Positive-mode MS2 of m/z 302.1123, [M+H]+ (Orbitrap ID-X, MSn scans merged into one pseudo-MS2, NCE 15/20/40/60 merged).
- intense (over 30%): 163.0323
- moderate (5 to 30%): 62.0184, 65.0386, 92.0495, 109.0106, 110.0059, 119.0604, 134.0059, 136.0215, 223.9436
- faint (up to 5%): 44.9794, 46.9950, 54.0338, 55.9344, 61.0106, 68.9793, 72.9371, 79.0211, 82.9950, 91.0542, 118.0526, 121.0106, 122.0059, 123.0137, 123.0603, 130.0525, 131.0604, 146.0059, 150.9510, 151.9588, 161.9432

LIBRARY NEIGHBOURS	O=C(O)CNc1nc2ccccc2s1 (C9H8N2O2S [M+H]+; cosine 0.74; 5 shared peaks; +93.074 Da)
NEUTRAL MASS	301.1049
FORMULA	C16H16FN3S
PRECURSOR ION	C16H17FN3S+
FRAGMENTS	163.0323 C8H7N2S+; 146.0059 C8H4NS+; 134.0059 C7H4NS+; 91.0542 C7H7+
SMILES	[nH]1ncc(CNCCc2ccc(F)cc2)c1-c1cccs1
